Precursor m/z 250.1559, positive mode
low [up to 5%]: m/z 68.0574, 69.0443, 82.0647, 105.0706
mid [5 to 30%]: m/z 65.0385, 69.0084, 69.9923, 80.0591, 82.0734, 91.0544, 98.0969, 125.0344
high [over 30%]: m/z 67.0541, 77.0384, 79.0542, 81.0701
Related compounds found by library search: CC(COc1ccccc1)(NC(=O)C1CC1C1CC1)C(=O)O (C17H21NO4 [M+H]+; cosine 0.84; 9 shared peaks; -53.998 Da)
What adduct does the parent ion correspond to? [M+H]+
How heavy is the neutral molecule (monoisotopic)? 249.1477
Formula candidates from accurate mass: C10H20FN3O3 (-1.0 ppm), C11H24NO3P (-3.0 ppm), C13H19N3O2 (+3.6 ppm), C10H23N3O2S (-9.9 ppm); 6 CHNOPSFCl formulas within 10 ppm
Suggest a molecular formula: C13H19N3O2
Formula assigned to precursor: C13H20N3O2+
Any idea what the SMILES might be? Cc1cc(NC(=O)N2CCC3(CCC3)CC2)no1
Annotated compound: N-(5-methyl-1,2-oxazol-3-yl)-7-azaspiro[3.5]nonane-7-carboxamide
Instrument: Bruker timsTOF Pro 2
CE: 60 eV
CCS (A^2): 158.0
